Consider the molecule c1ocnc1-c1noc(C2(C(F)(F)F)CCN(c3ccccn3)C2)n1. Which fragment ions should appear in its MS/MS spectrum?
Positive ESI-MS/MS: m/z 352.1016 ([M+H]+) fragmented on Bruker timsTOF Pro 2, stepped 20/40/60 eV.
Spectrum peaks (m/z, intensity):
strong (>30%): 215.0798 [C10H10F3N2+] 243.0749 352.1024 [C15H13F3N5O2+]
medium (5-30%): 78.0351 89.0206 [C4H3F2+] 109.0269 [C4H4F3+] 137.0218 175.0676 195.0736
weak (<5%): 107.0614 119.0614 145.0768
